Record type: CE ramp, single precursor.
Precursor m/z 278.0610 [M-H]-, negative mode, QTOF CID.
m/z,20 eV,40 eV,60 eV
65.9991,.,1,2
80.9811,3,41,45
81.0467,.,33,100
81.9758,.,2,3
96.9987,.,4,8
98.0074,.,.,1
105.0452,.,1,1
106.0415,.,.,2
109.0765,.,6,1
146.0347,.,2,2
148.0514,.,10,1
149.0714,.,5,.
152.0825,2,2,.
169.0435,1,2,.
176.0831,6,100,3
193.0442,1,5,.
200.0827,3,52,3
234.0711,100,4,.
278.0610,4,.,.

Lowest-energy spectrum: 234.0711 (C11H12N3OS-) on top. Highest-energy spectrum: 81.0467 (C4H5N2-) on top.
- Main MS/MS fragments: 234.0711 C11H12N3OS-; 81.0467 C4H5N2-; 80.9811 C4HS-
- Give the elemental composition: C12H13N3O3S
- Molecular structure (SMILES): CCn1nc(C)cc1C(=O)Nc1cc(C(=O)O)cs1
